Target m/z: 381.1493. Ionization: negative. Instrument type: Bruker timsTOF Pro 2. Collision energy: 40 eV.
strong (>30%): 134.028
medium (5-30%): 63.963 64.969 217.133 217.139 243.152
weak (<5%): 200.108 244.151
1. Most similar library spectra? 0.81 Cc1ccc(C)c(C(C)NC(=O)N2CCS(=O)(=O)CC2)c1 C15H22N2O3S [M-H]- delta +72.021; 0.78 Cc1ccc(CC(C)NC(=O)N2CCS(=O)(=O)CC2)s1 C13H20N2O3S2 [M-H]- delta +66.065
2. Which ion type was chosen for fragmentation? [M+HCOO]-
3. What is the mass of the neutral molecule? 336.1508
4. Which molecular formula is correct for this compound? C17H24N2O3S
5. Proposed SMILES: CC(NC(=O)N1CCS(=O)(=O)CC1)c1ccc2c(c1)CCCC2
